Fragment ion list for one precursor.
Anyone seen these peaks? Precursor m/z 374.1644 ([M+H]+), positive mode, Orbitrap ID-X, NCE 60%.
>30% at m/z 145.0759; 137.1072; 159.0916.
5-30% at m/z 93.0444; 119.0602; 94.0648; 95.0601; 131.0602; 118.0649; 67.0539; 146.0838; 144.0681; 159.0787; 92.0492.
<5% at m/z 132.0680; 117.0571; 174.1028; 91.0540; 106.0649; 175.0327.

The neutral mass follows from [M+H]+ as 374.1644 - 1.0073 = 373.1571 Da.
Mass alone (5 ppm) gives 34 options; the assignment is C18H23N5O2S, error -0.3 ppm, RDBE 10.
Identify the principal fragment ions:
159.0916 C10H11N2+, loss of C8H13N3O2S
145.0759 C9H9N2+, loss of C9H15N3O2S
137.1072 C8H13N2+, loss of C10H11N3O2S
131.0602 C8H7N2+, loss of C10H17N3O2S
119.0602 C7H7N2+, loss of C11H17N3O2S
95.0601 C5H7N2+, loss of C13H17N3O2S
93.0444 C5H5N2+, loss of C13H19N3O2S
Portions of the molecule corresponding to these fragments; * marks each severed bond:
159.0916 *CCc1nn(C)c2ccccc12
145.0759 *Cc1nn(C)c2ccccc12
137.1072 *c1c2c(nn1C)CCCC2
131.0602 *c1nn(C)c2ccccc12
Result: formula C18H23N5O2S, SMILES Cn1nc2c(c1S(=O)(=O)NCCc1nn(C)c3ccccc13)CCCC2
